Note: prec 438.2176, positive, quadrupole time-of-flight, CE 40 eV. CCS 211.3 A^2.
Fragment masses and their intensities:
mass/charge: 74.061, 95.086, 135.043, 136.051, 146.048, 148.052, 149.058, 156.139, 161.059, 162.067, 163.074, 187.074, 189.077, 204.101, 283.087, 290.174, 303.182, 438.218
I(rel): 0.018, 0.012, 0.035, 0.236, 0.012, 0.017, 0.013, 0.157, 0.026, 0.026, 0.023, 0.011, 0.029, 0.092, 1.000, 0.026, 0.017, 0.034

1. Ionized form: [M+H]+
2. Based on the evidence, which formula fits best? C20H31N5O4S
3. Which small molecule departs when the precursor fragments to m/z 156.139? C11H14N4O3S
4. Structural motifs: sulfonamide, urea, pyridine, piperazine
5. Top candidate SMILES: CS(=O)(=O)N1CCN(c2ccc(NC(=O)N3CCOCC(C4CCC4)C3)cn2)CC1
